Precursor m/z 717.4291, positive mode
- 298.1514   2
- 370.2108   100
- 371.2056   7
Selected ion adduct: [2M+Na]+. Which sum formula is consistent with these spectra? C19H29N3O3. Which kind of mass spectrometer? Bruker timsTOF Pro 2. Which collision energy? 60 eV. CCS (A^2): 276.1.
